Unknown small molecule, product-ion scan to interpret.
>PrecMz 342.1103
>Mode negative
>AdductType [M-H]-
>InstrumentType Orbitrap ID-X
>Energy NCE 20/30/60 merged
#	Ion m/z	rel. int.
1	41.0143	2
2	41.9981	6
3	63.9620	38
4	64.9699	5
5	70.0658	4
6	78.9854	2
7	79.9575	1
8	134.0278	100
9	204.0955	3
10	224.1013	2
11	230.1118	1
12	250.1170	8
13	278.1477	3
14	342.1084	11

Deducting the [M-H]- adduct from the precursor gives 342.1103 + 1.0073 = 343.1176 Da.
Formula: C12H20F3N3O3S, -0.5 ppm, RDBE 3 (one of 29 candidates at 5 ppm).
Assigned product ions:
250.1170 C10H15F3N3O-, loss of C2H4O2S
134.0278 C4H8NO2S-, loss of C8H11F3N2O
64.9699 HO2S-, loss of C12H18F3N3O
63.9620 O2S-, loss of C12H19F3N3O
41.9981 CNO-, loss of C11H19F3N2O2S; cyanate
Q: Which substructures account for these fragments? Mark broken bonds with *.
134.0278 *N1CCS(=O)(=O)CC1
With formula C12H20F3N3O3S, the structure that explains the spectrum is O=C(NCC1CCN(CC(F)(F)F)C1)N1CCS(=O)(=O)CC1.
